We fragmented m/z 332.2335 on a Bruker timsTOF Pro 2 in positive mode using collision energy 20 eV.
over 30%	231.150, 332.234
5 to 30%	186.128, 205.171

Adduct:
[M+H]+
Possible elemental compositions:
C19H29N3O2 (+0.7 ppm), C17H34NO3P (-4.2 ppm), C14H29F4N3O (+4.7 ppm), C16H33N3O2S (-9.4 ppm); 12 CHNOPSFCl formulas within 10 ppm
Molecular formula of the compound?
C19H29N3O2
Fragment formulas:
231.150 C14H19N2O+, 205.171 C13H21N2+, 186.128 C13H16N+
Substructure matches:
alcohol, tertiary amine, urea, benzene ring, pyrrolidine
What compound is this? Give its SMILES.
O=C(NCC1CCN(CCc2ccccc2)C1)NCC1(O)CCC1
